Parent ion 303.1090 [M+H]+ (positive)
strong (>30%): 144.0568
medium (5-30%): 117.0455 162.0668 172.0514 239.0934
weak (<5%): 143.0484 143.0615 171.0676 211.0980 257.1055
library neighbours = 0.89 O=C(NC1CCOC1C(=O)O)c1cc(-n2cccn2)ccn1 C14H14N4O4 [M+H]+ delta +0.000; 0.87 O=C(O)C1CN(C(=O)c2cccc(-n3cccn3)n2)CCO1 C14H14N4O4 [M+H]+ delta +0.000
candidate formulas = C14H14N4O4 (+0.7 ppm), C7H20ClN6O3P (-1.9 ppm), C8H23N4O2PS2 (+5.7 ppm); 46 CHNOPSFCl formulas within 10 ppm
formula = C14H14N4O4
smiles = O=C(NC1CCOC1C(=O)O)c1cccc(-n2cccn2)n1
instrument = Bruker timsTOF Pro 2
collision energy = 40 eV
ccs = 162.4
